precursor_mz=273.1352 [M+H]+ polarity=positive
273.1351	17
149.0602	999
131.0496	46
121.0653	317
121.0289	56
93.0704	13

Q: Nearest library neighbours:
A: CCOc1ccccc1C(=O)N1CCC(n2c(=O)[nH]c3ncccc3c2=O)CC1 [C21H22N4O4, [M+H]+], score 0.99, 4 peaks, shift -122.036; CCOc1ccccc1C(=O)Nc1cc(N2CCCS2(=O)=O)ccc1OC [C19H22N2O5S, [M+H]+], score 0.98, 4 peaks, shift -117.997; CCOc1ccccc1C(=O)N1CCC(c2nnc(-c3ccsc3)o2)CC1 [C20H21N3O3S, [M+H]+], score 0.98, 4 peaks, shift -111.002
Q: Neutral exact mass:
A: 272.1273
Q: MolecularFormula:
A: C14H16N4O2
Q: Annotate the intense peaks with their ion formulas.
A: 149.0602 C9H9O2+; 131.0496 C9H7O+; 121.0653 C8H9O+; 121.0289 C7H5O2+
Q: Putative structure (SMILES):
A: CCOc1ccccc1C(=O)N1CC(n2ccnn2)C1
Q: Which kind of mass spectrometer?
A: Bruker timsTOF Pro 2
Q: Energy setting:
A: 20 eV
Q: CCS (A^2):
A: 161.5
